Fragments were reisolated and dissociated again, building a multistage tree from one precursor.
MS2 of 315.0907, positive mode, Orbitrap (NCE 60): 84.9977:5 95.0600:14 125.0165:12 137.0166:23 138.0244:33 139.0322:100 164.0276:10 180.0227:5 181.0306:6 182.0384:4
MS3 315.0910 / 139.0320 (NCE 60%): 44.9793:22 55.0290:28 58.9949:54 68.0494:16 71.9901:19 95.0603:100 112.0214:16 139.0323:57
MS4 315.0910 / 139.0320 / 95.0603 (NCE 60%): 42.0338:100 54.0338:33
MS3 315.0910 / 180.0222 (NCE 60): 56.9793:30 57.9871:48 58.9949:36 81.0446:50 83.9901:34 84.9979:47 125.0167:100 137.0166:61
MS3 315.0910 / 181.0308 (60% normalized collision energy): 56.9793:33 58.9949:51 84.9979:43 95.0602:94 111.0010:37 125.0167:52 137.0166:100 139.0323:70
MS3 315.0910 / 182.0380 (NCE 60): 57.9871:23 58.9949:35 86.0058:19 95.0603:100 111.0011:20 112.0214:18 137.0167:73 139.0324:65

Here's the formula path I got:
C15H15N4O2S+, minus C9H8N2O2 gives C6H7N2S+, minus CS gives C5H7N2+
C15H15N4O2S+, minus C8H9NO gives C7H6N3OS+
C15H15N4O2S+, minus C8H7NO gives C7H8N3OS+
Anyone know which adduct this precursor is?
[M+H]+
Empirical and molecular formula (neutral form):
C15H14N4O2S
Inferred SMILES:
COc1cccc(C=NNC(=O)c2c(C)nc3sccn23)c1
